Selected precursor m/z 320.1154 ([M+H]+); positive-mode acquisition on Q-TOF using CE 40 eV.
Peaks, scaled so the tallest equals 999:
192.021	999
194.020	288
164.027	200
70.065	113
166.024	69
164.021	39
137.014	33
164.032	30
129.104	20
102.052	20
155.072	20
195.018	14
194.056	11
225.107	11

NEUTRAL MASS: 319.1088
PRECURSOR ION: C16H19ClN3O2+
DIAGNOSTIC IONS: 70.065 = pyrrolinium (proline/pyrrolidine immonium)
FORMULA: C16H18ClN3O2
GROUPS: amide, benzene ring, indole, pyrrolidine, aryl chloride
SMILES: CNC(=O)C1CCCN1C(=O)c1[nH]c2ccc(C)cc2c1Cl
